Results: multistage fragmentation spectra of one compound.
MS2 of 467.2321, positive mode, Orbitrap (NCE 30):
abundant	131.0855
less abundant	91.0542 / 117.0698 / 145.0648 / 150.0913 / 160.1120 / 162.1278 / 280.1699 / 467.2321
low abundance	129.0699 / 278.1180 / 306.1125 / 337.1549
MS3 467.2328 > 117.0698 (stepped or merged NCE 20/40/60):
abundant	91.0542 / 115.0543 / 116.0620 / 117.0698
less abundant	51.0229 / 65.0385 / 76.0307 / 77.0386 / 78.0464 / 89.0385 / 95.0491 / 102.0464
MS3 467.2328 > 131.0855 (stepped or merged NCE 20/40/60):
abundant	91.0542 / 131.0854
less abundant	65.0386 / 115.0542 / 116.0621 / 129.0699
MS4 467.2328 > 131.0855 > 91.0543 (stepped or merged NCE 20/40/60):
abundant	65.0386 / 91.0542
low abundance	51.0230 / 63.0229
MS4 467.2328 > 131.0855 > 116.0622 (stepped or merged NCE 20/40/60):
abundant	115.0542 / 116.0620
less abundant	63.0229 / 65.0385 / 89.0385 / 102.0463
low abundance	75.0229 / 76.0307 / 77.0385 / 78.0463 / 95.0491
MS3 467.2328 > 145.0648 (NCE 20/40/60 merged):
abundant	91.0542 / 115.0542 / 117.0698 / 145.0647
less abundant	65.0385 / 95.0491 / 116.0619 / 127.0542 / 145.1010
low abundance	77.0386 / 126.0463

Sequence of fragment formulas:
C30H31N2O3+ -(C21H22N2O3)-> C9H9+
C30H31N2O3+ -(C20H20N2O3)-> C10H11+ -(C3H4)-> C7H7+
C30H31N2O3+ -(C20H20N2O3)-> C10H11+ -(CH3)-> C9H8+
C30H31N2O3+ -(C20H22N2O2)-> C10H9O+
1. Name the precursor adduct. [M+H]+
2. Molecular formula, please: C30H30N2O3
3. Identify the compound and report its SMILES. CN(C(=O)C1C2C3C=CC(C4C(=O)N(Cc5ccccc5)C(=O)C34)C12)C1CC(c2ccccc2)C1
